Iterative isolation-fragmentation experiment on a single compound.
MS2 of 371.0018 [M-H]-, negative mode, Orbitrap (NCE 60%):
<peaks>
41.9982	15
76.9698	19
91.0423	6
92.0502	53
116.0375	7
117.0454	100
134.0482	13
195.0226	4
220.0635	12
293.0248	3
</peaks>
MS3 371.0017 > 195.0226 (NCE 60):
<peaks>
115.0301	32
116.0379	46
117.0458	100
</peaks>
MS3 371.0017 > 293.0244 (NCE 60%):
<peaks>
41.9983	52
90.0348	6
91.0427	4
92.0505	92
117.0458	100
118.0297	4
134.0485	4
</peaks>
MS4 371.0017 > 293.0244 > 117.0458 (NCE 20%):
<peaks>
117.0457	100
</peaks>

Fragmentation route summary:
C15H13Cl2N2O3S- -(C7H6Cl2O)-> C8H7N2O2S-
C15H13Cl2N2O3S- -(CH2O2S)-> C14H11Cl2N2O- -(C7H6Cl2O)-> C7H5N2-
formula	C15H14Cl2N2O3S
smiles	CS(=O)(=O)Nc1ccc(C(=O)NCc2ccc(Cl)cc2Cl)cc1
